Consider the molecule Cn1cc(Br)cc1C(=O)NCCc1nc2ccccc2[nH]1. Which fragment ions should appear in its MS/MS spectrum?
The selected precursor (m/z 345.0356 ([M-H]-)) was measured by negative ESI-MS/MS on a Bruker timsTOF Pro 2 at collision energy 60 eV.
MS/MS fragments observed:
78.9192 67
116.0373 21
130.0533 453
131.0612 999
143.0608 42
Ion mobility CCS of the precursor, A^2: 174.2
